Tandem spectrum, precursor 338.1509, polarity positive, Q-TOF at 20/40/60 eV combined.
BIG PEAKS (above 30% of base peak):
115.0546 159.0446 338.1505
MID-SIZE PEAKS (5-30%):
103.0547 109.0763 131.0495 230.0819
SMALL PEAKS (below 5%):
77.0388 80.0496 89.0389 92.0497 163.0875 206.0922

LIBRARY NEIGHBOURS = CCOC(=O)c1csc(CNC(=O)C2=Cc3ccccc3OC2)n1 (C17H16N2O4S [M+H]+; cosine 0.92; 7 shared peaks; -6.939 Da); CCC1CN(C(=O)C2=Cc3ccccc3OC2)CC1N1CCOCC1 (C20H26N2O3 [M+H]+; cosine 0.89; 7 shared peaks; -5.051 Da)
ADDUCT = [M+H]+
FORMULA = C19H19N3O3
FRAGMENTS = 159.0446 C10H7O2+, 131.0495 C9H7O+, 115.0546 C9H7+
RDBE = 12
SMILES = O=C(CCNC(=O)C1=Cc2ccccc2OC1)NCc1ccncc1
